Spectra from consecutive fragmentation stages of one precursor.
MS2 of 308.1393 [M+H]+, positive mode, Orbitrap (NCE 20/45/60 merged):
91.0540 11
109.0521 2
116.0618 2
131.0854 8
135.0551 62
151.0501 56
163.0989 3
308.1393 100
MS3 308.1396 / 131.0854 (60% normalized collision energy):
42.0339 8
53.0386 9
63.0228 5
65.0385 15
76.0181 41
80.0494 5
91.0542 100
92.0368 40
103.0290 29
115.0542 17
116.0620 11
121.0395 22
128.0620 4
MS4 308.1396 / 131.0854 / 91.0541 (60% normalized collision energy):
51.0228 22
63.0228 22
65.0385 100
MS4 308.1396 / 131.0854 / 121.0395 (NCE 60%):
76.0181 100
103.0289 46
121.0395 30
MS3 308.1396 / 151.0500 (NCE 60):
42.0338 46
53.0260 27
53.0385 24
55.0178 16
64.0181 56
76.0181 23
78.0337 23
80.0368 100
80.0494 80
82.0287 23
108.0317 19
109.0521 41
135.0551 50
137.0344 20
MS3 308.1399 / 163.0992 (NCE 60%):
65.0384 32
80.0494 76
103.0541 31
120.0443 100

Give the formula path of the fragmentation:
C18H18N3O2+, minus C8H7N3O2 gives C10H11+, minus C3H4 gives C7H7+
What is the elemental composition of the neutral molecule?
C18H17N3O2
Proposed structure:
Cn1ccc(-c2noc(C(c3ccccc3)C3CC3)n2)cc1=O
